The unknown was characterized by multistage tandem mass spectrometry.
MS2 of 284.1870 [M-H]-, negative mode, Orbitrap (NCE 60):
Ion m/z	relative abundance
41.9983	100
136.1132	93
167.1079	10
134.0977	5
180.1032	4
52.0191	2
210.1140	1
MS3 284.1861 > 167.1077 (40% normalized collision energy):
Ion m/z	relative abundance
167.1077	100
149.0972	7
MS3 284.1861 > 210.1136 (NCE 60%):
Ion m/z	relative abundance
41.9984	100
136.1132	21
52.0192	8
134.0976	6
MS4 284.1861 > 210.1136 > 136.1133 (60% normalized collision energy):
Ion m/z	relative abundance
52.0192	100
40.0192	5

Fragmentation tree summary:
C15H26NO4- -(C5H11NO2)-> C10H15O2-
C15H26NO4- -(C4H10O)-> C11H16NO3- -(C2H2O3)-> C9H14N-
Q: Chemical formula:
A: C15H27NO4
Q: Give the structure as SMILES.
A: CC(C)(C)OC(=O)NC(CCC1CCCCC1)C(=O)O
Q: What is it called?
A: N-Boc-(R)-2-amino-4-cyclohexylbutanoic acid
